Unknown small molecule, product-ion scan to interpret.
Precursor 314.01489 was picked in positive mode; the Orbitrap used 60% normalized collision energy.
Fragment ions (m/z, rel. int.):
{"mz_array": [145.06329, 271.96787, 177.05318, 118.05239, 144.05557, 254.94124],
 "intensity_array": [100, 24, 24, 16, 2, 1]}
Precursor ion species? [M+H]+. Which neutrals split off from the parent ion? C3H6 (propene) to 271.96787. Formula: C11H12IN3. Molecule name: 6-iodo-N-(propan-2-yl)quinazolin-4-amine. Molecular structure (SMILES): CC(C)Nc1ncnc2ccc(I)cc12.
